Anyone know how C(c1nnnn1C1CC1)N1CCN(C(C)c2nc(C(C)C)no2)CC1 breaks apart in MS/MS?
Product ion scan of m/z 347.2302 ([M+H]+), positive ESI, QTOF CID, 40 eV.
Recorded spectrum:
strong (>30%): 125.1081 [C7H13N2+]
medium (5-30%): 82.0663 [C5H8N+] 97.0775 [C5H9N2+] 98.0848 [C5H10N2+] 109.0768 [C6H9N2+] 152.1189 [C8H14N3+] 168.1138 [C8H14N3O+] 235.1670 [C11H19N6+] 237.1718 [C12H21N4O+]
weak (<5%): 195.1247 [C9H15N4O+]
Ion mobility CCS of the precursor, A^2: 185.8
